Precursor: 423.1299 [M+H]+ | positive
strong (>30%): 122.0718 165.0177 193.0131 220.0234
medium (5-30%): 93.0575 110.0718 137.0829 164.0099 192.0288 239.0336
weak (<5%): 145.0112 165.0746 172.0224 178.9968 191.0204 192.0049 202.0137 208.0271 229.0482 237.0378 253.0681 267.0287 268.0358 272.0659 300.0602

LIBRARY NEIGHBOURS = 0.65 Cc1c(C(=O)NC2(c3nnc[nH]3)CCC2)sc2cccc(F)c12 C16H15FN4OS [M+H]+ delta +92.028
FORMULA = C22H19FN4O2S
FRAGMENTS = 220.0234 C11H7FNOS+, 193.0131 C10H6FOS+, 122.0718 C6H8N3+
SMILES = O=C(NCc1nnc2n1CCC2)c1sc2cccc(F)c2c1COc1ccccc1
INSTRUMENT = Bruker timsTOF Pro 2
COLLISION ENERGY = 60 eV
CCS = 196.3
